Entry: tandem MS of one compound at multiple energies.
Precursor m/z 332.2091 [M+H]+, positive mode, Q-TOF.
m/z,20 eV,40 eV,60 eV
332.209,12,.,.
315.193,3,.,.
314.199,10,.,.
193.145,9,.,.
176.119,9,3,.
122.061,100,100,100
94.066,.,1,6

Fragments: 314.199 C17H24N5O+; 122.061 C7H8NO+
Formula: C17H25N5O2
Smiles: c1cn(C)c(C)c1C(=O)NCC1CC(c2nnc(CC)[nH]2)CC1O
